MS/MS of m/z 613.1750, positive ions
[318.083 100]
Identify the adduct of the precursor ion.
[2M+Na]+
Determine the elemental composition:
C14H12F3N3O
How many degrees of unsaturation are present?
9
MS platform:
Bruker timsTOF Pro 2
Collision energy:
40 eV
Collision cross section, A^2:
217.6
